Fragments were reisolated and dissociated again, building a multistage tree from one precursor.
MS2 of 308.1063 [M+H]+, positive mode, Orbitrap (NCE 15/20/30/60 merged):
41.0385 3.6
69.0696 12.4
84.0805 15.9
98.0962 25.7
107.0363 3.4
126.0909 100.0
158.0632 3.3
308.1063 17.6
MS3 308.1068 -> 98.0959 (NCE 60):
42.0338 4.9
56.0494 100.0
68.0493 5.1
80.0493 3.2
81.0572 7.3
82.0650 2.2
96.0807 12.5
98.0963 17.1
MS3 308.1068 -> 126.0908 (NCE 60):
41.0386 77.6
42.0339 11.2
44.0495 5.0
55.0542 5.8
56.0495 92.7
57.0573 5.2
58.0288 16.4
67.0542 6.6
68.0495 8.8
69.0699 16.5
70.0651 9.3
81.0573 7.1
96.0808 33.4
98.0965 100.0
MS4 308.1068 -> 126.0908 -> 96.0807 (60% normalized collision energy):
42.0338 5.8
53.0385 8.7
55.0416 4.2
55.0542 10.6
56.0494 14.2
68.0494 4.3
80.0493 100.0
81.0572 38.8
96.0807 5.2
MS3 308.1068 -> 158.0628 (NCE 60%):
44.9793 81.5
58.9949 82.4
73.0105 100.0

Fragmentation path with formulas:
C14H18N3O3S+ -(C8H6N2O3S)-> C6H12N+
C14H18N3O3S+ -(C7H6N2O2S)-> C7H12NO+ -(CH2O)-> C6H10N+
C14H18N3O3S+ -(C7H6N2O2)-> C7H12NOS+
So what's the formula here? C14H17N3O3S. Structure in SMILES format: c1(-c2nnc(SCC3CCCN(C)C3=O)o2)ccoc1C. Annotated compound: 1-methyl-3-({[5-(2-methylfuran-3-yl)-1,3,4-oxadiazol-2-yl]sulfanyl}methyl)piperidin-2-one.
